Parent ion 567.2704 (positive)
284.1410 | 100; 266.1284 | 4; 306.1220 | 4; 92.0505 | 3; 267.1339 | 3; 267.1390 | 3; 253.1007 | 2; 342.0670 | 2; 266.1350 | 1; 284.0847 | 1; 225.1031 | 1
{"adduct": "[2M+H]+", "formula": "C16H17N3O2", "precursor_ion": "C32H35N6O4+", "fragments": "284.1410 C16H18N3O2+; 266.1284 C16H16N3O+; 92.0505 C6H6N+", "groups": "amide, benzene ring, pyridine", "smiles": "CNC(=O)Cc1ccc(NC(=O)c2cccc(C)n2)cc1", "instrument": "Bruker timsTOF Pro 2", "collision_energy": "20/40/60 eV combined", "ccs": "232.8"}
